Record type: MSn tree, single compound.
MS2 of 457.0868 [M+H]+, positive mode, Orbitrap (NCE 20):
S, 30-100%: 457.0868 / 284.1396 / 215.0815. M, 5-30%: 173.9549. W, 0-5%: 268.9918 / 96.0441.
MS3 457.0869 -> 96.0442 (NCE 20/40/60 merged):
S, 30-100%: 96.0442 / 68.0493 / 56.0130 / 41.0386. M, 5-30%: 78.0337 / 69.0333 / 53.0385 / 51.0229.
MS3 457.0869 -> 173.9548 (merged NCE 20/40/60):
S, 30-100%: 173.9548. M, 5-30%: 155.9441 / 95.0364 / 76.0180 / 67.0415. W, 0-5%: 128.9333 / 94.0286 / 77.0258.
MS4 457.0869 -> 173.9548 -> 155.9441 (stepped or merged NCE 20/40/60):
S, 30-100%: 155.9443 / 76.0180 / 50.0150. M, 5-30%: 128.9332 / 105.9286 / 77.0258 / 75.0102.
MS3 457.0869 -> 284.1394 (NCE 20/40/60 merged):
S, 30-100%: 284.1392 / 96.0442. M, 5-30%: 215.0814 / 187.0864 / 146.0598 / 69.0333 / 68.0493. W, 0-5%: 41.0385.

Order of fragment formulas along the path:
C21H22BrN4O3+ -(C16H16BrN3O2)-> C5H6NO+
C21H22BrN4O3+ -(C16H17N3O2)-> C5H5BrNO+ -(H2O)-> C5H3BrN+
C21H22BrN4O3+ -(C5H4BrNO)-> C16H18N3O2+
Q: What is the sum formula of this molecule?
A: C21H21BrN4O3
Q: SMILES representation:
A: COc1cccc(-c2cc(C(=O)N3CCC(Oc4ncccc4Br)C3)n(C)n2)c1
